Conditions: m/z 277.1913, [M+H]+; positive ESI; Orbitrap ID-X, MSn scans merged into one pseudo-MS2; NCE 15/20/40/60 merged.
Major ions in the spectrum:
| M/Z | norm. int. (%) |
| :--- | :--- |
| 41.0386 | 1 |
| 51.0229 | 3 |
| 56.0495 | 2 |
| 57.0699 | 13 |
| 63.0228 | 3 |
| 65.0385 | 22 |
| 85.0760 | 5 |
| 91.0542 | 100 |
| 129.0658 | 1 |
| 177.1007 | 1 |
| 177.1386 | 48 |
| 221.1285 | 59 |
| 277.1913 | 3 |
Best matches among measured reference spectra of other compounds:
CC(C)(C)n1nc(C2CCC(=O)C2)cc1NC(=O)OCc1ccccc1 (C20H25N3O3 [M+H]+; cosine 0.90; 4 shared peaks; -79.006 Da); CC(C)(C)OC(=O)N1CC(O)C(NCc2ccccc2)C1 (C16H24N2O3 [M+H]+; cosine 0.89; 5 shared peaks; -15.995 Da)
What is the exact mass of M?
276.1838
State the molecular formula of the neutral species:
C16H24N2O2
What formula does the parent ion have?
C16H25N2O2+
Fragment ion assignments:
221.1285 C12H17N2O2+, 177.1386 C11H17N2+, 91.0542 C7H7+, 85.0760 C4H9N2+, 65.0385 C5H5+, 57.0699 C4H9+
Substructure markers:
91.0542 = benzyl/tropylium, 57.0699 = butyl cation
Top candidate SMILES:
CC(C)(C)OC(=O)N1CCN(Cc2ccccc2)CC1
